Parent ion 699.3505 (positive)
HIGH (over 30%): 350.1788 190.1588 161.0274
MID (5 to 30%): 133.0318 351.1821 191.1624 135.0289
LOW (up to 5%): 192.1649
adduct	[2M+H]+
neutral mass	349.1712
formula	C19H27NO3S
fragments	350.1788 C19H28NO3S+; 190.1588 C13H20N+; 161.0274 C6H9O3S+
rdbe	7
smiles	Cc1cc(C)cc(C2CCN(C(=O)C3CCS(=O)(=O)CC3)CC2)c1
instrument	Bruker timsTOF Pro 2
collision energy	60 eV
ccs	280.4
